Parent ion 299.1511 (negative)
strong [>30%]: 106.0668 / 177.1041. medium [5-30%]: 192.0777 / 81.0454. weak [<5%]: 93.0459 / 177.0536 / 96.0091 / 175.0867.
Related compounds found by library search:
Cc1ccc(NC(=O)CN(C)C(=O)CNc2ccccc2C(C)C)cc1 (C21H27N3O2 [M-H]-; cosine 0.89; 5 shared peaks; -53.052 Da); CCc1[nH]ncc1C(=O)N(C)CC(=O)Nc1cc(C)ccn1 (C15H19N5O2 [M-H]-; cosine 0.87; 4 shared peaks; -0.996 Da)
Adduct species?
[M-H]-
Which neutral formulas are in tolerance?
C16H20N4O2 (-0.8 ppm), C15H24O6 (+3.6 ppm), C13H21FN4O3 (-4.6 ppm), C14H25N2O3P (-6.3 ppm), C14H19F3N4 (+7.3 ppm); 26 CHNOPSFCl formulas within 10 ppm
Give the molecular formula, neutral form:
C16H20N4O2
What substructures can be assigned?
amide; benzene ring; imidazole
Output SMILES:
Cc1ccc(NC(=O)CN(C)C(=O)Cn2ccnc2C)cc1
Instrument:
Bruker timsTOF Pro 2
Energy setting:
40 eV
Collision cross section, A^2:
177.1
